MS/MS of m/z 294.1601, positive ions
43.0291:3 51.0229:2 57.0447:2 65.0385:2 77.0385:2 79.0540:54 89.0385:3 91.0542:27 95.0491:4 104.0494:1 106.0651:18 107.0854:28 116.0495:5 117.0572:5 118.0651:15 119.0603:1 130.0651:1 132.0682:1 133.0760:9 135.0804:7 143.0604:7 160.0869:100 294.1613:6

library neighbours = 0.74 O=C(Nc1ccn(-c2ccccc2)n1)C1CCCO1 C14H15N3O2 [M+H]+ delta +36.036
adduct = [M+H]+
formula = C18H19N3O
diagnostic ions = 77.0385 = phenyl
smiles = O=C(Nc1[nH]ncc1-c1ccccc1)C1CC2C=CC1CC2
name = rac-(1R,2R,4R)-N-(4-phenyl-1H-pyrazol-5-yl)bicyclo[2.2.2]oct-5-ene-2-carboxamide
instrument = Orbitrap ID-X, MSn scans merged into one pseudo-MS2
collision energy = NCE 15/20/40/60 merged
